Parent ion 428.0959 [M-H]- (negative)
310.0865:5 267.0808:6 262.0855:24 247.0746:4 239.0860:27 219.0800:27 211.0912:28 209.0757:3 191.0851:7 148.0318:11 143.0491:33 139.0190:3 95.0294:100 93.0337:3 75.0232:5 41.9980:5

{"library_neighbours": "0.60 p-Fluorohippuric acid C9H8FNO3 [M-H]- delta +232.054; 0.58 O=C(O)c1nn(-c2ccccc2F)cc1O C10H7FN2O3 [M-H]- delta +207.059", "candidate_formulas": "C11H21Cl2N9O5 (-2.5 ppm), C22H20FNO5S (-3.4 ppm), C14H22ClF2N5O4S (-4.0 ppm), C16H20ClN5O7 (-4.5 ppm); 126 CHNOPSFCl formulas within 5 ppm", "formula": "C22H20FNO5S", "rdbe": "13", "smiles": "Cc1ccc(C(O)=C2C(=O)C(=O)N(C3CCS(=O)(=O)C3)C2c2ccccc2F)cc1", "instrument": "Orbitrap ID-X", "collision_energy": "NCE 45%"}
